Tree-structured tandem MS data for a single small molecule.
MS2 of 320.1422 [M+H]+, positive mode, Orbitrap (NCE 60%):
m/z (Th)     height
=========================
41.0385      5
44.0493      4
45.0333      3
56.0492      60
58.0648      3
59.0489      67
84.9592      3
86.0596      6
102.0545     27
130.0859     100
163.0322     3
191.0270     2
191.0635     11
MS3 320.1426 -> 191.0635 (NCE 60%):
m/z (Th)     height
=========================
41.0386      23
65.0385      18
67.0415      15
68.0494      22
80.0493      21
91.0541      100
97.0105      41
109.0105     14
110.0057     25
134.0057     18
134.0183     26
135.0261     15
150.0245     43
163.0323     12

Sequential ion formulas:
C16H22N3O2S+ -(C6H11NO2)-> C10H11N2S+
Question: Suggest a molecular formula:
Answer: C16H21N3O2S
Question: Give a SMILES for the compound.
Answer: CCOCC(=O)NCCn1nc(-c2cccs2)cc1C1CC1
